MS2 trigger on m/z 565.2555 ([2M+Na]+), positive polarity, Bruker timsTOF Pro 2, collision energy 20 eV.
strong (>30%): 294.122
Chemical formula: C15H17N3O2
Ion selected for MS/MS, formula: C30H34N6NaO4+
Formula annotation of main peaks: 294.122 C15H17N3NaO2+
